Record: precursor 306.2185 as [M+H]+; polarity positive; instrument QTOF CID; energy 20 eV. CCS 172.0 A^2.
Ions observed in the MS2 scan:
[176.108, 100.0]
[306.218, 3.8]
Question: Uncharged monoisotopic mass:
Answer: 305.2103
Question: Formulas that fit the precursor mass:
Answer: C17H27N3O2 (+2.9 ppm), C12H28ClN7 (+5.7 ppm), C10H24FN9O (+8.0 ppm), C14H31N3O2S (-8.1 ppm), C12H25F2N7 (-8.9 ppm); 9 CHNOPSFCl formulas within 10 ppm
Question: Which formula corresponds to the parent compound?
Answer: C17H27N3O2
Question: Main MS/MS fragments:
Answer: 176.108 C11H14NO+
Question: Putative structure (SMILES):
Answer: CN1CCOC(CNCc2ccccc2N2CCOCC2)C1
